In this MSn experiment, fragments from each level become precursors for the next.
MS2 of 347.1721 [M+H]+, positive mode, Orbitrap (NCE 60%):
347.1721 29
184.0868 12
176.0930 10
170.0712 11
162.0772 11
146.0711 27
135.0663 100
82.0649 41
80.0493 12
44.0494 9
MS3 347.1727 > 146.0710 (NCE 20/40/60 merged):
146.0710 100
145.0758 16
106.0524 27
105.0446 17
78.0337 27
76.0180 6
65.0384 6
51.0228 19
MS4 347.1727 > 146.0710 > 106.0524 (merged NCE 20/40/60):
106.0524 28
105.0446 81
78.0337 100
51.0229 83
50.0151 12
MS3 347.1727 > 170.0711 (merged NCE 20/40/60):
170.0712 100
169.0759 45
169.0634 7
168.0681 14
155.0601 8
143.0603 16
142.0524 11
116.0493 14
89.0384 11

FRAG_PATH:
C18H19N8+ -(C10H11N5)-> C8H8N3+ -(C2H2N)-> C6H6N2+
C18H19N8+ -(C8H11N5)-> C10H8N3+
1. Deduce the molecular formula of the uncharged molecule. C18H18N8
2. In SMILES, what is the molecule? Cc1nnc2ccc(N3CC4CN(c5cccnc5C#N)CC4C3)nn12
